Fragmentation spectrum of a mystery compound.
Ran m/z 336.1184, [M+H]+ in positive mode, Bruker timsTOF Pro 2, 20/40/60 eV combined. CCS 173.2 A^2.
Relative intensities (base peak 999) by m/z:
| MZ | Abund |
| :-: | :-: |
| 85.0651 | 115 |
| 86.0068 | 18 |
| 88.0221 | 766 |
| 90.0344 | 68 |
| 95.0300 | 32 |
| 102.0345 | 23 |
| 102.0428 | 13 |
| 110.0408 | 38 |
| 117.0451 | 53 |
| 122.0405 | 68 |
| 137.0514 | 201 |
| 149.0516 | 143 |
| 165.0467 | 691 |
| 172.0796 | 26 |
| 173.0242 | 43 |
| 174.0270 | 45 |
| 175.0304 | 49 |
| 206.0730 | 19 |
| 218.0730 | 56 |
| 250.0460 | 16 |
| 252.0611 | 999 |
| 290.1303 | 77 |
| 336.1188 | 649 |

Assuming [M+H]+, subtracting the adduct gives 336.1184 - 1.0073 = 335.1111 Da for the neutral.
Accurate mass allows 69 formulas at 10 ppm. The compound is C16H18FN3O2S (+2.2 ppm, 9 rings plus double bonds).
Given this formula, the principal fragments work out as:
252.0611 C11H11FN3OS+, loss of C5H8O
165.0467 C8H6FN2O+, loss of C8H13NOS
149.0516 C8H6FN2+, loss of C8H13NO2S
137.0514 C7H6FN2+, loss of C9H13NO2S
88.0221 C3H6NS+, loss of C13H13FN2O2
Annotated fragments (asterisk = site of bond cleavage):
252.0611 *N1CSCC1c1nc(-c2ccccc2F)no1
165.0467 *c1nc(-c2ccccc2F)no1
88.0221 *C1CSCN1*
Conclusion: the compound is CC(C)(C)C(=O)N1CSCC1c1nc(-c2ccccc2F)no1, formula C16H18FN3O2S.
